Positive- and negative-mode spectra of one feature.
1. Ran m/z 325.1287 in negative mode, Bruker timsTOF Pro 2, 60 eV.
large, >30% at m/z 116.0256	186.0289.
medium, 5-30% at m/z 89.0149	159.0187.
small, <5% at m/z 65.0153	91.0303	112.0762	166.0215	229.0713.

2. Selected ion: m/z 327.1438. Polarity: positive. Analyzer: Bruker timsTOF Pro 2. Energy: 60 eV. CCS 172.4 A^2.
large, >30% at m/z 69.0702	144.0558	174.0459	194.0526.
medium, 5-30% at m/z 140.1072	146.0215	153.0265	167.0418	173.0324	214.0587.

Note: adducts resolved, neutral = 326.1360 from 325.1287 as [M-H]-; 326.1365 from 327.1438 as [M+H]+.
FORMULA: C15H17F3N4O
FRAGMENTS: from the [M+H]+ precursor, 214.0587 C9H7F3N3+, 194.0526 C9H6F2N3+, 174.0459 C9H5FN3+, 144.0558 C8H6N3+, 69.0702 C5H9+
SMILES: C(CNC(=O)C1CCCC1)Nc1nc(C(F)(F)F)ccc1C#N
NAME: N-(2-{[3-cyano-6-(trifluoromethyl)pyridin-2-yl]amino}ethyl)cyclopentanecarboxamide
